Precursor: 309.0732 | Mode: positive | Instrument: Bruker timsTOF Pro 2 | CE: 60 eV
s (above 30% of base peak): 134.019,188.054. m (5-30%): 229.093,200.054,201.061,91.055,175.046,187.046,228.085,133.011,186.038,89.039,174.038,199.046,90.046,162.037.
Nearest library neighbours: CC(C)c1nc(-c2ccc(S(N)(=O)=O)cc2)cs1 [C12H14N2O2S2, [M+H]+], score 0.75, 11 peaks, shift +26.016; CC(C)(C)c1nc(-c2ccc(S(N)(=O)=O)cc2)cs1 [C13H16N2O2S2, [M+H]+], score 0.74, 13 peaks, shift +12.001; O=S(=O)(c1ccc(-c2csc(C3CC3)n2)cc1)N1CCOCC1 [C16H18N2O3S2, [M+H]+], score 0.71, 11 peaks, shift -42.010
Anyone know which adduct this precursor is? [M+H]+
Exact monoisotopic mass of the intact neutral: 308.0653
Which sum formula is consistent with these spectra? C14H16N2O2S2
What's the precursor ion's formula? C14H17N2O2S2+
Rings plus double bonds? 8
Propose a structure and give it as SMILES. NS(=O)(=O)c1ccc(-c2csc(C3CCCC3)n2)cc1
